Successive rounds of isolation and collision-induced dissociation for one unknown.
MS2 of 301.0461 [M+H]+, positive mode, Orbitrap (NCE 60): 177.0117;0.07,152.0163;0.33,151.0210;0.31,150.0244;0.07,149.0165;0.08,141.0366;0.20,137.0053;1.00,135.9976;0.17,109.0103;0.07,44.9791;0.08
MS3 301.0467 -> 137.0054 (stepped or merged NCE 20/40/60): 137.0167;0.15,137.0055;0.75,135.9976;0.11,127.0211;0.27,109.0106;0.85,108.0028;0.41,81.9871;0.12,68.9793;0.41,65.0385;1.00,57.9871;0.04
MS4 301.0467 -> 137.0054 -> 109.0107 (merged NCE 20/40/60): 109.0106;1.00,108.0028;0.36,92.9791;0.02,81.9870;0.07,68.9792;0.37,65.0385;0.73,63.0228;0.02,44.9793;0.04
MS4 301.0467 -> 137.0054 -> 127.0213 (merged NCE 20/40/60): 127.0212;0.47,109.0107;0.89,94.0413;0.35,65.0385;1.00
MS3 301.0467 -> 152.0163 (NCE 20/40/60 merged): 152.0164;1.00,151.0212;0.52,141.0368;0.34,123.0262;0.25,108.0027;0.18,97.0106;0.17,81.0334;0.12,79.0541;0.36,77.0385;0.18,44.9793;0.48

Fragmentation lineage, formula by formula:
C15H13N2OS2+ -(C8H8N2S)-> C7H5OS+ -(CO)-> C6H5S+
C15H13N2OS2+ -(C8H7NS)-> C7H6NOS+
- Neutral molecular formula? C15H12N2OS2
- SMILES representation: CSc1cccc(C(=O)Nc2ccc3scnc3c2)c1
